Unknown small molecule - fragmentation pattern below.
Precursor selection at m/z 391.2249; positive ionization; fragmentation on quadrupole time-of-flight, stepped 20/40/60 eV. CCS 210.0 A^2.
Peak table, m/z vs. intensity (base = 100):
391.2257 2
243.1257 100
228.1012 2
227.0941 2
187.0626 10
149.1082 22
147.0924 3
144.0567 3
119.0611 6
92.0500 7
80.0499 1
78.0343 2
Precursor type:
[M+H]+
What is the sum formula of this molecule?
C22H26N6O
Connectivity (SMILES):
CC(C)(C)c1cc(NC(=O)N(Cc2ccncc2)C2CC2)n(-c2ccccn2)n1
